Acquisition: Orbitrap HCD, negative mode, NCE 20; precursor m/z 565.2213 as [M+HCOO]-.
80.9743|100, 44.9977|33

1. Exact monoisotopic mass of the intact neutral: 520.2228
2. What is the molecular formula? C28H37ClO7
3. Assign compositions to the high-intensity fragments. 44.9977 CHO2-
4. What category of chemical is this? Pregnane steroids
5. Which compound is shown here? Beclomethasone dipropionate
6. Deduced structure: CCC(=O)OCC(=O)C1(OC(=O)CC)C(C)CC2C3CCC4=CC(=O)C=CC4(C)C3(Cl)C(O)CC21C
